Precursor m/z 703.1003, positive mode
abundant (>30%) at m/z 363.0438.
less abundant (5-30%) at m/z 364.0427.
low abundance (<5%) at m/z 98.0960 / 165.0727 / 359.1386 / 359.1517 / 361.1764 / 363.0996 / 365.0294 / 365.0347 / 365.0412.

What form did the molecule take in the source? [2M+Na]+
Molecular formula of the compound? C14H16N2O4S2
Annotated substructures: carboxylic acid; sulfonamide; pyridine; piperidine; thiophene
What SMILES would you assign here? CC1CCCN(S(=O)(=O)c2cnc3ccsc3c2)C1C(=O)O
MS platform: Bruker timsTOF Pro 2
Collision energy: 60 eV
Collision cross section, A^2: 260.6
